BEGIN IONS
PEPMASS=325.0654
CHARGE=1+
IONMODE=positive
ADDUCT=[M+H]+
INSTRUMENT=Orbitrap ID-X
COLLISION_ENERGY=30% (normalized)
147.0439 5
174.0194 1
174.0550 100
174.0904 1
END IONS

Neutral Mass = 324.0569
Formula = C17H12N2O3S
Precursor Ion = C17H13N2O3S+
Fragments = 174.0550 C10H8NO2+
Smiles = O=C1c2ccccc2C(=O)N1CCSc1nc2ccccc2o1
